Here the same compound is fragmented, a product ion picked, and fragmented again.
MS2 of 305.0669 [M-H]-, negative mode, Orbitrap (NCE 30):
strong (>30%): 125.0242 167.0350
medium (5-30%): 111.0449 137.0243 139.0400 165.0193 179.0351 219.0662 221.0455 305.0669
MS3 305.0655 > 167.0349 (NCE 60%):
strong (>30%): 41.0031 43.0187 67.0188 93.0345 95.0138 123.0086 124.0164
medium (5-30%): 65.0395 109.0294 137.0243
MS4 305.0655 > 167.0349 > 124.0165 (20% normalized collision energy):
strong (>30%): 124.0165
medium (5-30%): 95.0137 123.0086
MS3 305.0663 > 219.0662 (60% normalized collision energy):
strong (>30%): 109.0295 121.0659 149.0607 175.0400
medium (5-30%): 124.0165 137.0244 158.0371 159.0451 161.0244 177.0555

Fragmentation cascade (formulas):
C15H13O7- -(C7H6O3)-> C8H7O4- -(C2H3O)-> C6H4O3-
C15H13O7- -(C3H2O3)-> C12H11O4-
Formula: C15H14O7
Smiles: Oc1cc(O)c2c(c1)OC(c1cc(O)c(O)c(O)c1)C(O)C2
Name: (-)-Epigallocatechin
Reported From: Camellia sinensis, Vitis vinifera and 151 more
